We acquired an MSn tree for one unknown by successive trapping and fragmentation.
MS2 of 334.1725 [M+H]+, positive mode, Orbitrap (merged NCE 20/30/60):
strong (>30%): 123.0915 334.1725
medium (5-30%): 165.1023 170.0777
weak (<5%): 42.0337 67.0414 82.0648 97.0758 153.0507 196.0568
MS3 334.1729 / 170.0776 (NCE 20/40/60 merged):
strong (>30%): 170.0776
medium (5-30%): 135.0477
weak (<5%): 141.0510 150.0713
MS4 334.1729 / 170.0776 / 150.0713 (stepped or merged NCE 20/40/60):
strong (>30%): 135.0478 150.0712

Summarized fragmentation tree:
C18H22F2N3O+, minus C9H12N2O gives C9H10F2N+, minus FH gives C9H9FN+
Q: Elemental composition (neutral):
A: C18H21F2N3O
Q: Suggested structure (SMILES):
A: C1c2c(F)ccc(F)c2CCN1C(=O)CC(C)c1c(C)n[nH]c1C
